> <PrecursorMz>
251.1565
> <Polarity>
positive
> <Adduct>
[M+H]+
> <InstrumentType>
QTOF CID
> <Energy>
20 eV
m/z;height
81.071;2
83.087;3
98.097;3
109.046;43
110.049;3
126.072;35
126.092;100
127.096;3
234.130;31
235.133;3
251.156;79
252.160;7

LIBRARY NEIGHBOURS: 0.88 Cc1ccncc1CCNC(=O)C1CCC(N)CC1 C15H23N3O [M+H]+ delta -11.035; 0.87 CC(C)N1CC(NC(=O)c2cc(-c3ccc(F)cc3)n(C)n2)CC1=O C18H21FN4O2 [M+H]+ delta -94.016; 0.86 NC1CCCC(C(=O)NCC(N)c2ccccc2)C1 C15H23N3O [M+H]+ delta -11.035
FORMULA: C14H19FN2O
FRAGMENTS: 234.130 C14H17FNO+, 126.092 C7H12NO+, 126.072 C7H9FN+, 109.046 C7H6F+, 98.097 C6H12N+, 83.087 C6H11+
SMILES: NC1CCCC(C(=O)NCc2cccc(F)c2)C1
